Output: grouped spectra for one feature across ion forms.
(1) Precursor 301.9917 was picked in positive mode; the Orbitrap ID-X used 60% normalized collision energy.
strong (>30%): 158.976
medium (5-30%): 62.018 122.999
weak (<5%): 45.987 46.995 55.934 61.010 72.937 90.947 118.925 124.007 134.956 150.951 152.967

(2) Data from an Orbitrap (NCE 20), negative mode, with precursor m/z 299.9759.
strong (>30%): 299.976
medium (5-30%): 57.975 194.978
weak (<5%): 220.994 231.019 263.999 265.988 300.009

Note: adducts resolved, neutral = 300.9844 from 301.9917 as [M+H]+, 300.9832 from 299.9759 as [M-H]-.
{"formula": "C11H9Cl2N3OS", "smiles": "Cc1n[nH]c(SCc2ccc(Cl)cc2Cl)nc1=O"}
